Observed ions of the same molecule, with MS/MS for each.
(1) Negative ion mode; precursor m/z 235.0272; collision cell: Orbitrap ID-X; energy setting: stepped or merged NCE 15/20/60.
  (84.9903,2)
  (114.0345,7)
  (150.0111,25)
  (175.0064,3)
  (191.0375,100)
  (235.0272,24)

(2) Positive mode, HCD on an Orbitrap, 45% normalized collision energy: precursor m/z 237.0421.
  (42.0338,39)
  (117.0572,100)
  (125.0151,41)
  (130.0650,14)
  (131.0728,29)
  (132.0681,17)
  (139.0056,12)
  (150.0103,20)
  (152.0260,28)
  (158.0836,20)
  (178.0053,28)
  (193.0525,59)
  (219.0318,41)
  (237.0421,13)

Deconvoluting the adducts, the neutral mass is 236.0345 from 235.0272 as [M-H]-, 236.0348 from 237.0421 as [M+H]+.
FORMULA: C11H9ClN2O2
FRAGMENTS: from the [M+H]+ precursor, 219.0318 C11H8ClN2O+; 193.0525 C10H10ClN2+; 158.0836 C10H10N2+; 125.0151 C7H6Cl+
SMILES: n1c(C)c(C(=O)O)cn1-c1ccc(Cl)cc1
